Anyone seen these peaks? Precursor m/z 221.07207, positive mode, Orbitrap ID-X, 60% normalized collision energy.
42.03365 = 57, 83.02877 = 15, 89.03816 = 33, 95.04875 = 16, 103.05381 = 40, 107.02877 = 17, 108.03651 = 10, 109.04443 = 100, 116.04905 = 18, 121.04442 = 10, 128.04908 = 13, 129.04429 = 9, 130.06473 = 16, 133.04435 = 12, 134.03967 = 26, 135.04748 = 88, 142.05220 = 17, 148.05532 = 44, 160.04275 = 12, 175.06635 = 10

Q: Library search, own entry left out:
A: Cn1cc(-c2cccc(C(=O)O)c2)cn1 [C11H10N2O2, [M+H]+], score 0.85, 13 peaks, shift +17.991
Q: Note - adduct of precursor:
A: [M+H]+
Q: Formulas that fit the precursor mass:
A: C11H9FN2O2 (-0.1 ppm), C13H13ClO (-3.2 ppm), C6H10ClFN6 (+3.8 ppm), C6H12F4N2S (-4.3 ppm); 6 CHNOPSFCl formulas within 5 ppm
Q: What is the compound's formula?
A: C11H9FN2O2
Q: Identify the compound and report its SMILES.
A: Cn1cc(-c2ccc(F)c(C(=O)O)c2)cn1
